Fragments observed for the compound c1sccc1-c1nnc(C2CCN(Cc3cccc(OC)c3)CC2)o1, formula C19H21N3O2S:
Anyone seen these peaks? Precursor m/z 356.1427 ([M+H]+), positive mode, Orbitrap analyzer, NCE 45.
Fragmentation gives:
medium (5-30%): m/z 82.0648 [C5H8N+] / 91.0539 [C7H7+]
tall (above 30% of base peak): m/z 121.0644 [C8H9O+]
